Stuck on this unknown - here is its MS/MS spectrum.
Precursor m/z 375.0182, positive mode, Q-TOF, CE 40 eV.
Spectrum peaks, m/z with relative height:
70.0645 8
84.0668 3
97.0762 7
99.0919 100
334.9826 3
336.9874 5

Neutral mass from [M+H]+: 375.0182 - 1.0073 = 374.0109 Da.
Elemental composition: C14H16BrFN2O2S, +2.5 ppm, RDBE 7.
Explaining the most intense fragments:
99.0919 C5H11N2+, loss of C9H6BrFO2S
97.0762 C5H9N2+, loss of C9H8BrFO2S
70.0645 C4H8N+, loss of C10H9BrFNO2S
For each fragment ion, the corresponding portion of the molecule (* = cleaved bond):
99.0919 *CN1CCN(*)CC1
97.0762 *CN1CCN(*)CC1
Output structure C#CCCN1CCN(S(=O)(=O)c2ccc(F)cc2Br)CC1, formula C14H16BrFN2O2S.
